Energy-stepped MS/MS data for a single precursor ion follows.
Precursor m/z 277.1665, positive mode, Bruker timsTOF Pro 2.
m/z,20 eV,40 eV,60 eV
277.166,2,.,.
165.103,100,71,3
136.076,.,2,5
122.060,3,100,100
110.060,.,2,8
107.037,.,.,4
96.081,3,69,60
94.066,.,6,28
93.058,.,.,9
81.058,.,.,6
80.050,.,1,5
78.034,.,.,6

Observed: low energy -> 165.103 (C9H13N2O+) base peak; high energy -> 122.060 (C7H8NO+) base peak.
ADDUCT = [M+H]+
FRAGMENTS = 165.103 C9H13N2O+; 122.060 C7H8NO+; 96.081 C6H10N+; 94.066 C6H8N+
FORMULA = C14H20N4O2
SMILES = CC(C)c1noc(CN2CCC(c3ncco3)CC2)n1
